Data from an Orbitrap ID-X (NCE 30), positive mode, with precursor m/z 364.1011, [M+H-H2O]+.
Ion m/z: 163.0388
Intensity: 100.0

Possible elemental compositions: C12H19F4NO8 (-0.8 ppm), C21H19NO4S (+2.4 ppm), C9H19F4N7OS2 (+4.0 ppm); 70 CHNOPSFCl formulas within 5 ppm. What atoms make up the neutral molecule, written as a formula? C21H19NO4S. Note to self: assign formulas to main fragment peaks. 163.0388 C9H7O3+. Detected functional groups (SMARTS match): amide; alcohol; benzene ring; thiophene. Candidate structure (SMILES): c1ccsc1-c1ccc(C(O)CNC(=O)c2cccc3c2OCCO3)cc1.
